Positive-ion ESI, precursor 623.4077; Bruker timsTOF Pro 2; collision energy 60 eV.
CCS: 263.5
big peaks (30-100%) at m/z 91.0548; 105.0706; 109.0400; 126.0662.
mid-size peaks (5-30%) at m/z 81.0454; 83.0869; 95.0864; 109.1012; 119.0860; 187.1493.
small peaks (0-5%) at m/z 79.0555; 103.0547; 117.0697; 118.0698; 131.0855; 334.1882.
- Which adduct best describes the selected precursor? [2M+H]+
- Mass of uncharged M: 311.1998
- Main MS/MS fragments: 126.0662 C5H8N3O+, 109.0400 C5H5N2O+, 105.0706 C8H9+, 91.0548 C7H7+, 81.0454 C4H5N2+
- What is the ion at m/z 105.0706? C8H9+
- Identify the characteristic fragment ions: 91.0548 = benzyl/tropylium
- Which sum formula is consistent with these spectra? C19H25N3O
- rdbe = 9
- Suggested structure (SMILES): O=C(Cc1ccn[nH]1)NC(CC1CCCCC1)c1ccccc1
- Assigned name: N-(2-cyclohexyl-1-phenylethyl)-2-(1H-pyrazol-5-yl)acetamide
